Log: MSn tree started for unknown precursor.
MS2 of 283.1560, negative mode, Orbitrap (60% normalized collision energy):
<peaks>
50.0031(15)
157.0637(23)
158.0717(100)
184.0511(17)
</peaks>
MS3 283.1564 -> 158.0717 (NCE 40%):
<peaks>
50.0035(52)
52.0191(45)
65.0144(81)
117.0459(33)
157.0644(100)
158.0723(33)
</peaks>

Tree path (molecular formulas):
C16H19N4O- -(C7H11NO)-> C9H8N3-
Q: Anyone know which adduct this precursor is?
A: [M-H]-
Q: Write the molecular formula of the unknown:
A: C16H20N4O
Q: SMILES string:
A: O=C(CCC1CCNC1)Nc1ccc(-n2cccn2)cc1
